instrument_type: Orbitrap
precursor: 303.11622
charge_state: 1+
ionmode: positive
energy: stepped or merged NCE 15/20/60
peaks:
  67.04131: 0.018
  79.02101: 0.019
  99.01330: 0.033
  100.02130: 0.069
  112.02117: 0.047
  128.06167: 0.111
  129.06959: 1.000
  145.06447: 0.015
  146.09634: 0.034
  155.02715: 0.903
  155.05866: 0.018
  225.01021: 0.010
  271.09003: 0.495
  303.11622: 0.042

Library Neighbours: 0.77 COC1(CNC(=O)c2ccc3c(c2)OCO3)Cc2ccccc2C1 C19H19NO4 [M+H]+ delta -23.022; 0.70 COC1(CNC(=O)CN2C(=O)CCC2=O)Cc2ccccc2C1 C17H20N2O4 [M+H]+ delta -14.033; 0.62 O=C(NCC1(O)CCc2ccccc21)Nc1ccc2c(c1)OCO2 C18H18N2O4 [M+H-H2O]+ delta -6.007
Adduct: [M+H]+
Formula: C16H18N2O2S
Fragments: 271.09003 C15H15N2OS+; 155.02715 C6H7N2OS+; 146.09634 C10H12N+; 129.06959 C10H9+; 128.06167 C10H8+; 100.02130 C4H6NS+; 99.01330 C4H5NS+
Neutral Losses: CH4O (methanol) to 271.09003
Rdbe: 9
Smiles: COC1(CNC(=O)Nc2cccs2)Cc2ccccc2C1
